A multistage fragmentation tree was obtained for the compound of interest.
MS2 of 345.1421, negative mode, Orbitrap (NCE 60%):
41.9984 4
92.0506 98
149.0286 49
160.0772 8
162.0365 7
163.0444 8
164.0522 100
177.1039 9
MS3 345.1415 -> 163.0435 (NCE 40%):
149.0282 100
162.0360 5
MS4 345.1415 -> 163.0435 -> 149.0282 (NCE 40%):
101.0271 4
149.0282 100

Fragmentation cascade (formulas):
C19H19F2N2O2- -(C10H13FNO)-> C9H6FNO- -(CH2)-> C8H4FNO-
- Adduct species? [M-H]-
- Chemical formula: C19H20F2N2O2
- Top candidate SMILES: CC(C(=O)NC(C)(C)C(=O)Nc1ccccc1)c1c(F)cccc1F
